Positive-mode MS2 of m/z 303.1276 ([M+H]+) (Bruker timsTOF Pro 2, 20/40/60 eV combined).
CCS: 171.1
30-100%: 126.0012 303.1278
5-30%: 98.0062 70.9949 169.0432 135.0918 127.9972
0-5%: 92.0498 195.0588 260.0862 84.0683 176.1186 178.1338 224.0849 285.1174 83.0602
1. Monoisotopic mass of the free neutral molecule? 302.1201
2. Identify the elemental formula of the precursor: C15H19N4OS+
3. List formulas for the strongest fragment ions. 260.0862 C13H14N3OS+; 195.0588 C9H11N2OS+; 169.0432 C7H9N2OS+; 135.0918 C8H11N2+; 126.0012 C5H4NOS+; 98.0062 C4H4NS+; 92.0498 C6H6N+
4. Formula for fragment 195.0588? C9H11N2OS+
5. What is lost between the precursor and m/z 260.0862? C2H5N
6. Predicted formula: C15H18N4OS
7. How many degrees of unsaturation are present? 9
8. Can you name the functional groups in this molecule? amide, tertiary amine, pyridine, piperazine, thiazole
9. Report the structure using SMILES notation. Cc1ncsc1C(=O)N1CCN(Cc2ccccn2)CC1
